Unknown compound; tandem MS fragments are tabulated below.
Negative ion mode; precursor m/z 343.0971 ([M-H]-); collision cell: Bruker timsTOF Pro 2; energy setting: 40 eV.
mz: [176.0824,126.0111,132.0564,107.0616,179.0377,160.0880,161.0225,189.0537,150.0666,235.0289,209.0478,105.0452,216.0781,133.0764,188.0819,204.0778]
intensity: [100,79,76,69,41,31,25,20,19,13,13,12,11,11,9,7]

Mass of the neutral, [M-H]- basis: 343.0971 + 1.0073 = 344.1044 Da
formula_candidates=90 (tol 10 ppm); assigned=C17H17ClN4O2; error=+1.1 ppm; rdbe=11
Formulas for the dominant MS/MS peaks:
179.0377 C9H8ClN2-, loss of C8H8N2O2
176.0824 C9H10N3O-, loss of C8H6ClNO
132.0564 C7H6N3-, loss of C10H10ClNO2
126.0111 C6H5ClN-, loss of C11H11N3O2
107.0616 C6H7N2-, loss of C11H9ClN2O2
Observed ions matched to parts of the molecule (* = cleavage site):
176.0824 *CC(*)NC(=O)c1n[nH]c2c1CCC2
126.0111 *N(*)c1cccc(Cl)c1
107.0616 *c1n[nH]c2c1CCC2
The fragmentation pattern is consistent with O=C(NC1CCN(c2cccc(Cl)c2)C1=O)c1n[nH]c2c1CCC2, formula C17H17ClN4O2.
